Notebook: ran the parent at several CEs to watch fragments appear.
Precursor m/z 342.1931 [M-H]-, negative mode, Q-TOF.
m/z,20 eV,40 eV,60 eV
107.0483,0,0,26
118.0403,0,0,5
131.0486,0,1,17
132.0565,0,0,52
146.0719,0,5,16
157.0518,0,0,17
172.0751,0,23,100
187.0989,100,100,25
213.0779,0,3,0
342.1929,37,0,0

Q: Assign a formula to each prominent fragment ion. 187.0989 C10H11N4-; 146.0719 C8H8N3-; 132.0565 C7H6N3-; 107.0483 C7H7O-
Candidate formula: C18H25N5O2
Structure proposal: CCC1(CO)CCCN1C(=O)Nc1ccc(-n2nc(C)cc2C)nc1
